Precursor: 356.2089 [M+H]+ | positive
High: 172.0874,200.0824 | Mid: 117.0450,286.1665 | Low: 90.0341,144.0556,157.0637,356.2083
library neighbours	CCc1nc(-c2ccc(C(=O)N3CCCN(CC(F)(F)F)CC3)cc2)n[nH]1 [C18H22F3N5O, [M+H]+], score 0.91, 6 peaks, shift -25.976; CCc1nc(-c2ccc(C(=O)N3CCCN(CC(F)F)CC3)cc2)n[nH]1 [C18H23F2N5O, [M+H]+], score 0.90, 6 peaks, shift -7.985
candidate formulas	C19H25N5O2 (+2.2 ppm), C16H29ClF3N3 (+4.0 ppm), C14H25F4N5O (+5.9 ppm), C18H29NO6 (+6.0 ppm), C16H35ClNO3P (-7.6 ppm); 33 CHNOPSFCl formulas within 10 ppm
formula	C19H25N5O2
smiles	CCc1nc(-c2ccc(C(=O)N3CCN(C(=O)C(C)C)CC3)cc2)n[nH]1
instrument	Bruker timsTOF Pro 2
collision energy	stepped 20/40/60 eV
ccs	199.5
